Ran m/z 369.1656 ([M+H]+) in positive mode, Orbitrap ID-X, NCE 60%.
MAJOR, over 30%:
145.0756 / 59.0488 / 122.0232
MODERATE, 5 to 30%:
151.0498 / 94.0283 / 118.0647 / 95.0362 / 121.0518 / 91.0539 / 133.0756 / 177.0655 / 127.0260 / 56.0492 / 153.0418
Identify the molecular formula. C18H20N6O3. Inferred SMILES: COCCOc1cc(C(=O)NCc2nnnn2-c2ccc(C)cc2)ccn1.
